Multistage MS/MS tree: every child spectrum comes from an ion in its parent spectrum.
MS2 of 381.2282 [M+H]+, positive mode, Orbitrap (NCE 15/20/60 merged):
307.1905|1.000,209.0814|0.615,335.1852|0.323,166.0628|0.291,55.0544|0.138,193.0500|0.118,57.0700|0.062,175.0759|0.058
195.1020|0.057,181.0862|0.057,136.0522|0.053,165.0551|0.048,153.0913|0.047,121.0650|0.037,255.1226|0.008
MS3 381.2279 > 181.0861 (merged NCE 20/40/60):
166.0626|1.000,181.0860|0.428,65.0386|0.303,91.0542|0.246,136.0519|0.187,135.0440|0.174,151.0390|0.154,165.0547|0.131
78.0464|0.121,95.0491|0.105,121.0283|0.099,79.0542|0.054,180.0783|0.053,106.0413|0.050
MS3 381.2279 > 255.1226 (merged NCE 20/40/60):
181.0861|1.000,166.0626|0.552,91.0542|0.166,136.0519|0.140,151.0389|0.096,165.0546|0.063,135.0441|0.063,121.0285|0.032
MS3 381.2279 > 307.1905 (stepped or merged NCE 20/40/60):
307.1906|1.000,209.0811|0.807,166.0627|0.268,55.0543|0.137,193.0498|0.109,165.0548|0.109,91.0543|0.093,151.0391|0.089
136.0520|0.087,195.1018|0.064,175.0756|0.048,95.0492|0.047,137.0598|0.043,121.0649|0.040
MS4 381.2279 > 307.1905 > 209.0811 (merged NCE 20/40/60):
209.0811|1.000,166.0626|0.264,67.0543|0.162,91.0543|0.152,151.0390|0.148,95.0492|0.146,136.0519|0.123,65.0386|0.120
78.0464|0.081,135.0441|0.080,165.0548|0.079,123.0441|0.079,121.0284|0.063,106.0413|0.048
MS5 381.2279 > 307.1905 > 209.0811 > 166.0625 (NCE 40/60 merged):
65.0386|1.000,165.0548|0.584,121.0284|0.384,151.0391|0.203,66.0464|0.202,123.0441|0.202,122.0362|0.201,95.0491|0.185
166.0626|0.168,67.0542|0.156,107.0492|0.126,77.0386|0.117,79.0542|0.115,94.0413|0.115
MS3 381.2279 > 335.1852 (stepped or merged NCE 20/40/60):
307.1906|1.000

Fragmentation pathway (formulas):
C21H33O6+ -(C11H20O3)-> C10H13O3+
C21H33O6+ -(C8H14O)-> C13H19O5+
C21H33O6+ -(C3H6O2)-> C18H27O4+ -(C7H14)-> C11H13O4+ -(C2H3O)-> C9H10O3+
C21H33O6+ -(C2H6O)-> C19H27O5+
Deduce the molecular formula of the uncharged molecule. C21H32O6. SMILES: CCCCCCCC(=O)c1cc(OC)c(OC)c(OC)c1CC(=O)OCC.
